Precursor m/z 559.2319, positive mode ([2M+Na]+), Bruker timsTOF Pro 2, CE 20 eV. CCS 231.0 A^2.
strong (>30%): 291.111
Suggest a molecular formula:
C16H16N2O2
